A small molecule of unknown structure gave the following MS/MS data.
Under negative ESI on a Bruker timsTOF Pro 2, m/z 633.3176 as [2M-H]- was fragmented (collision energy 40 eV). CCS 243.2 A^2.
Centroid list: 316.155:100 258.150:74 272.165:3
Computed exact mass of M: 317.1627. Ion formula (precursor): C36H45N2O8-. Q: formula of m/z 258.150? C16H20NO2-. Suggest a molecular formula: C18H23NO4. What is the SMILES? CC=CCC1CCCN(C(=O)c2cccc(OCC(=O)O)c2)C1. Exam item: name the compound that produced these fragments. 2-{3-[3-(but-2-en-1-yl)piperidine-1-carbonyl]phenoxy}acetic acid.
